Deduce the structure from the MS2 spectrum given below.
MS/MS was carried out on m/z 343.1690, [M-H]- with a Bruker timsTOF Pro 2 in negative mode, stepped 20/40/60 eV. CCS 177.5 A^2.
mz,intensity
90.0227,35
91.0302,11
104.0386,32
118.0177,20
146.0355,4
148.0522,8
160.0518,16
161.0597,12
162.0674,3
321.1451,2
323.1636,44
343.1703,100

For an [M-H]- ion, the uncharged species has mass 343.1690 + 1.0073 = 344.1763 Da.
Mass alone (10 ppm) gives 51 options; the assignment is C17H21FN6O, error +0.5 ppm, RDBE 10.
Diagnostic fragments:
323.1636 C17H19N6O-, loss of hydrogen fluoride (FH)
160.0518 C8H6N3O-, loss of C9H14FN3
148.0522 C7H6N3O-, loss of C10H14FN3
146.0355 C7H4N3O-, loss of C10H16FN3
91.0302 C5H3N2-, loss of C12H17FN4O
ID: CN(CC1CC(F)CN1Cc1cnn(C)c1)C(=O)c1cc(C#N)c[nH]1  FORMULA: C17H21FN6O
